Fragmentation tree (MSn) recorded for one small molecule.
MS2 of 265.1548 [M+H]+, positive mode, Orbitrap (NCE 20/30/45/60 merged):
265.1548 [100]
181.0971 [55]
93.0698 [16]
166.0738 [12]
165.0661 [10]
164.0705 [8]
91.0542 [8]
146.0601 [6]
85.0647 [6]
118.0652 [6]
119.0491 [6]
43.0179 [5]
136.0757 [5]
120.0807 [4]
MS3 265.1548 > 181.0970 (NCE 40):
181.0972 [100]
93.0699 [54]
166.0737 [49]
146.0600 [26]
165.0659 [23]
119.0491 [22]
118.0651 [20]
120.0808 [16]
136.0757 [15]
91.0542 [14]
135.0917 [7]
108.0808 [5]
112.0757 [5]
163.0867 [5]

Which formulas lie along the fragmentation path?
C14H21N2O3+ -(C5H8O)-> C9H13N2O2+
Proposed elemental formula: C14H20N2O3
Top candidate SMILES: CC(C)c1cc(C(=O)NC2(C)CCOC2)cc(=O)[nH]1
